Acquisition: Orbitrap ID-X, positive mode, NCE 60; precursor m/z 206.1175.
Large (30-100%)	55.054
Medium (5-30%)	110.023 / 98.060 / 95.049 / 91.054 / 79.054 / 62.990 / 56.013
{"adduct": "[M+H-H2O]+", "formula": "C12H17NO3", "rdbe": "5", "smiles": "O=C(O)C1CC=CCC1C(=O)N1CCCC1"}
